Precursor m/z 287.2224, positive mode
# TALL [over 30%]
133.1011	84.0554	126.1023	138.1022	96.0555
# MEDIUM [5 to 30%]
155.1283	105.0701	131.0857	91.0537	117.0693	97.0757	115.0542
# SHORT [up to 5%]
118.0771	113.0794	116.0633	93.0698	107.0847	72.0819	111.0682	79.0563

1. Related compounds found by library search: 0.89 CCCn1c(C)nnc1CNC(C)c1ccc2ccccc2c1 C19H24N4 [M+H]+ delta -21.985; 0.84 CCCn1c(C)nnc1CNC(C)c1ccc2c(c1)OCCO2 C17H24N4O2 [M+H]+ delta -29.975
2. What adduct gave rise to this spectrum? [M+H]+
3. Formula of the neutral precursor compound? C17H26N4
4. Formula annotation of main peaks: 133.1011 C10H13+; 126.1023 C6H12N3+; 84.0554 C3H6N3+
5. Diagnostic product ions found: 91.0537 = benzyl/tropylium
6. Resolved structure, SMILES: CCCn1c(C)nnc1CNC(C)c1cccc(C)c1C
7. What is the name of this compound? [1-(2,3-dimethylphenyl)ethyl][(5-methyl-4-propyl-4H-1,2,4-triazol-3-yl)methyl]amine
8. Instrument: Bruker timsTOF Pro 2
9. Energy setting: 40 eV
10. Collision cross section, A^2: 165.7
